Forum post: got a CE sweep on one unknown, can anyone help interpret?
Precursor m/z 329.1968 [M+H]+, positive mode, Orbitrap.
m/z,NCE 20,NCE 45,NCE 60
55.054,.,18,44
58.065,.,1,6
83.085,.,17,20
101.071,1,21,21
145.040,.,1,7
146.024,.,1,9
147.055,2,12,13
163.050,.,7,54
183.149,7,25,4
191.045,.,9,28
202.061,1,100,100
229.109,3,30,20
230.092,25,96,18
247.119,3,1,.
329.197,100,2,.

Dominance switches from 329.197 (C18H25N4O2+) to 202.061 (C10H8N3O2+) across the collision energy range.
Fragments	230.092 C12H12N3O2+, 229.109 C12H13N4O+, 202.061 C10H8N3O2+, 183.149 C10H19N2O+, 147.055 C8H7N2O+, 101.071 C4H9N2O+, 83.085 C6H11+, 55.054 C4H7+
Formula	C18H24N4O2
Smiles	O=C(NCCCNC1CCCCC1)c1nc(=O)c2ccccc2[nH]1
